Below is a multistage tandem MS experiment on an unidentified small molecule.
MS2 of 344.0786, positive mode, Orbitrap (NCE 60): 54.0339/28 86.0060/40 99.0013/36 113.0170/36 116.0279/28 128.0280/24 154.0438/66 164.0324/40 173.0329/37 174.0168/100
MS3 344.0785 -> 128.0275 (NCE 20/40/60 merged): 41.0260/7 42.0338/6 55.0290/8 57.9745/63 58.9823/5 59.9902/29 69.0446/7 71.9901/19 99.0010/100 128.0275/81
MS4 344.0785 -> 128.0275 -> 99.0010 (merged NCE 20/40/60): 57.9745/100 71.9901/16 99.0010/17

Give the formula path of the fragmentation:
C13H13F3N5OS+ -(C9H7F3N2O)-> C4H6N3S+ -(CH3N)-> C3H3N2S+
- Ionization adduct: [M+H]+
- Formula: C13H12F3N5OS
- Output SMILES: Cc1nnc(N2CC(NC(=O)c3ccc(C(F)(F)F)nc3)C2)s1
- Chemical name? N-[1-(5-Methyl-1,3,4-thiadiazol-2-yl)azetidin-3-yl]-6-(trifluoromethyl)pyridine-3-carboxamide
